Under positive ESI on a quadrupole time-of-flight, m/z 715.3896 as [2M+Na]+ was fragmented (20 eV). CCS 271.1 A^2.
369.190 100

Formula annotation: C18H26N4O3
Which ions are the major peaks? 369.190 C18H26N4NaO3+
